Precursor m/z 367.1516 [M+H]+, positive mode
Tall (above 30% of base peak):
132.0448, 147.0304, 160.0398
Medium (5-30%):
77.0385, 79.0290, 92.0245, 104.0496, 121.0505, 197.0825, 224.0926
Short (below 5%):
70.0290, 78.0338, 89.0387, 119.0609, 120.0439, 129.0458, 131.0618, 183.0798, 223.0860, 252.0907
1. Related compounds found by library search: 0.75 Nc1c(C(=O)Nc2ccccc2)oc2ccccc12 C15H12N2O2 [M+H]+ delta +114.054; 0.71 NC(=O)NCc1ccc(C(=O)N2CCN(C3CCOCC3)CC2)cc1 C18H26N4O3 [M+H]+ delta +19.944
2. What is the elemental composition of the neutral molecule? C18H18N6O3
3. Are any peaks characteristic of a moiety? 77.0385 = phenyl
4. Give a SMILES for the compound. N(C(=O)c1nc2ncccn2n1)c1ccc(C)c(C(=O)N2CCOCC2)c1
5. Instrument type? Bruker timsTOF Pro 2
6. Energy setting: 60 eV
7. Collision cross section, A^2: 192.3
